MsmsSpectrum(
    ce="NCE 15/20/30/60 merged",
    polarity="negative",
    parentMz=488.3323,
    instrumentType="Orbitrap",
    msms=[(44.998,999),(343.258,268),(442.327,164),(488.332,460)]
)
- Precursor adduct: [M+HCOO]-
- Exact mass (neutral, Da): 443.3359
- Assigned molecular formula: C23H45N3O5
- For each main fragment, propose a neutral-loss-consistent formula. 442.327 C23H44N3O5-, 343.258 C18H35N2O4-
- SMILES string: CC(C)(C)NC(=O)N(CCCCCCN1CC(O)C(O)C(O)C1CO)C1CCCCC1
